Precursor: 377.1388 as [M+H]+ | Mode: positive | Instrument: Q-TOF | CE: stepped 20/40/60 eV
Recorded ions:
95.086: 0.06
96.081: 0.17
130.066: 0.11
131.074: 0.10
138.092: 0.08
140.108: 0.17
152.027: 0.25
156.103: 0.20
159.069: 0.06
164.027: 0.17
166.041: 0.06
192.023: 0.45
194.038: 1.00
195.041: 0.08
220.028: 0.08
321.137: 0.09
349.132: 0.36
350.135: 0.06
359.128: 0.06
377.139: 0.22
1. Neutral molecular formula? C18H21ClN4O3
2. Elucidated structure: Cc1c(C(=O)N2CCCC(CCC(=O)O)C2)nnn1-c1ccccc1Cl
